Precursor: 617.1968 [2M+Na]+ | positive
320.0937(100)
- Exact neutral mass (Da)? 297.1035
- Composition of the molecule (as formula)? C14H19NO4S
- Parent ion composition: C28H38N2NaO8S2+
- MS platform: Bruker timsTOF Pro 2
- Collision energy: 20 eV
- Collision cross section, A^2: 242.7
